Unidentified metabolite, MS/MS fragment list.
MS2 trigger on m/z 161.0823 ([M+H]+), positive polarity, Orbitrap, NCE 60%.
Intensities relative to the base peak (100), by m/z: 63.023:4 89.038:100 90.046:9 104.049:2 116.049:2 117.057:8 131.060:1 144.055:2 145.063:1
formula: C8H8N4
smiles: NNc1nncc2ccccc12
name: hydralazine
